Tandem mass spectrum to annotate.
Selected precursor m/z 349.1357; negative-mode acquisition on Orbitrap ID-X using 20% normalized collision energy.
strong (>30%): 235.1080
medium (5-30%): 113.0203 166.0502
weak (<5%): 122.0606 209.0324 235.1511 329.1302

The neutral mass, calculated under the [M-H]- assumption, is 349.1357 + 1.0073 = 350.1430 Da.
Of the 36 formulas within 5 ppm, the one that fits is C18H20F2N2O3 (-3.5 ppm, RDBE 9).
The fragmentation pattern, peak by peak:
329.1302 C18H18FN2O3-, loss of hydrogen fluoride (FH)
235.1080 C12H15N2O3-, loss of C6H4F2
113.0203 C6H3F2-, loss of C12H16N2O3
Substructures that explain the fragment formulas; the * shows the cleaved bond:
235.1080 *C(O)C(CC)NC(=O)c1cc(CC)[nH]c(=O)c1
113.0203 *c1c(F)cccc1F
The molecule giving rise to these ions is CCc1cc(C(=O)NC(CC)C(O)c2c(F)cccc2F)cc(=O)[nH]1 (C18H20F2N2O3).
